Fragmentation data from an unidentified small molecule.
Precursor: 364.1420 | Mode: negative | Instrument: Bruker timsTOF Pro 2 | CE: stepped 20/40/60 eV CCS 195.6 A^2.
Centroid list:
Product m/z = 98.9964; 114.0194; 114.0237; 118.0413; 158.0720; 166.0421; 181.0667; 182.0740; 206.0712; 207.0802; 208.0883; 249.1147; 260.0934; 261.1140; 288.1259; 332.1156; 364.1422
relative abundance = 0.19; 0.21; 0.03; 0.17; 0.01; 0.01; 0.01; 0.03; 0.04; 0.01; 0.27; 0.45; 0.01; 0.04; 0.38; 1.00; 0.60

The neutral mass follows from [M-H]- as 364.1420 + 1.0073 = 365.1493 Da.
Candidates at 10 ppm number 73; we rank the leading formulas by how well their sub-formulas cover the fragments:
C10H21FN9O3P +1.0 ppm, 100%
C19H19N5O3 +1.3 ppm, 100%
C17H24N3O4P -3.2 ppm, 100%
C12H25ClN7O2P -0.9 ppm, 99%
C11H23N7O5S +3.1 ppm, 99%
Fragment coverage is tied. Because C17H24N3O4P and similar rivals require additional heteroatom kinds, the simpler C19H19N5O3 is chosen (+1.3 ppm; RDBE 13).
Can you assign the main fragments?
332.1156 C18H14N5O2-, loss of methanol (CH4O)
288.1259 C17H14N5-, loss of C2H4O3
249.1147 C15H13N4-, loss of C4H5NO3
114.0194 C4H4NO3-, loss of C15H14N4
98.9964 C3HNO3-, loss of C16H17N4
Observed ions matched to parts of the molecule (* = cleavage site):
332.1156 *C(=O)CNC(=O)c1cc(C2CC2)nc2c1c(C)nn2-c1ccccn1
249.1147 *c1cc(C2CC2)nc2c1c(C)nn2-c1ccccn1
114.0194 *C(=O)NCC(=O)OC
98.9964 *OC(=O)CNC(*)=O
Candidate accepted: COC(=O)CNC(=O)c1cc(C2CC2)nc2c1c(C)nn2-c1ccccn1, C19H19N5O3.
